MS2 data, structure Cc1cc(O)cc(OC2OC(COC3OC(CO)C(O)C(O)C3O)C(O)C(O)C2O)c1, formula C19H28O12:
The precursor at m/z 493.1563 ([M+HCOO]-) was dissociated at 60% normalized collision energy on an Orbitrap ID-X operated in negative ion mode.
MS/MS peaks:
Masse 59.0132, Int. 100 "C2H3O2-" | Masse 71.0132, Int. 59 "C3H3O2-" | Masse 85.0288, Int. 16 "C4H5O2-" | Masse 89.0237, Int. 33 "C3H5O3-" | Masse 101.0237, Int. 36 "C4H5O3-" | Masse 113.0237, Int. 16 "C5H5O3-" | Masse 123.0444, Int. 79 "C7H7O2-" | Masse 125.0236, Int. 15 "C6H5O3-"
